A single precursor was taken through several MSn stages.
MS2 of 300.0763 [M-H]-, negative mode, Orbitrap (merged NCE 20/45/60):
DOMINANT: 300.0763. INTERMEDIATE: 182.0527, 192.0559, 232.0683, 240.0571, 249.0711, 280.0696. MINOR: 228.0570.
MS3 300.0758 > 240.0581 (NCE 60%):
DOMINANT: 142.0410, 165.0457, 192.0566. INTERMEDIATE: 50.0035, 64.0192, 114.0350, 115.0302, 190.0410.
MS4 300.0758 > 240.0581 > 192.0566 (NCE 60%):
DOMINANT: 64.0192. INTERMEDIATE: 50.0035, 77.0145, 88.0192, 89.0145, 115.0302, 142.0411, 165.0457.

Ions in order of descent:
C13H10F4N3O- -(F3H3)-> C13H7FN3O- -(CHFO)-> C12H6N3-
Formula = C13H11F4N3O
Smiles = Cc1nc(Nc2ccc(OC(F)F)cc2)cc(C(F)F)n1
